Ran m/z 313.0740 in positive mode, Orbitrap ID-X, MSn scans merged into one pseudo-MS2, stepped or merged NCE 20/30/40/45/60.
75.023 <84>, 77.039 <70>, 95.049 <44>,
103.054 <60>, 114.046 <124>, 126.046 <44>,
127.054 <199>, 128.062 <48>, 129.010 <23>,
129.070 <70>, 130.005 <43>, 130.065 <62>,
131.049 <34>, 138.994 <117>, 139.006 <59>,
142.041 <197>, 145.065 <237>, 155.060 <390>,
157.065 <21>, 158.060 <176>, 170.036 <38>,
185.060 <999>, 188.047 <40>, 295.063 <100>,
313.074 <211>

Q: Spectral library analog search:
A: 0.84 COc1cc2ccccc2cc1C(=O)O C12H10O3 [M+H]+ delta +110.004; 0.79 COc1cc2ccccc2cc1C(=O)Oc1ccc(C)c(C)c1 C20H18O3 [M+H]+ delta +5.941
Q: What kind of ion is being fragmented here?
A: [M+H]+
Q: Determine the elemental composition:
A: C17H13ClN2O2
Q: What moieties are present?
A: amide; methoxy; benzene ring; pyridine; aryl chloride
Q: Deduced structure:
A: COc1cc2ccccc2cc1C(=O)Nc1ccc(Cl)cn1
Q: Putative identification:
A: N-(5-chloropyridin-2-yl)-3-methoxynaphthalene-2-carboxamide
